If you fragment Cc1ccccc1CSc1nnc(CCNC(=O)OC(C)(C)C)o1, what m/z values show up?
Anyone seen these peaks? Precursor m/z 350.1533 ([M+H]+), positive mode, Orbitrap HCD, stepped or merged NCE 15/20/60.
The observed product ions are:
- STRONG (30-100%): 105.070; 294.091
- MEDIUM (5-30%): 250.101
- WEAK (0-5%): 79.054; 103.055; 221.074
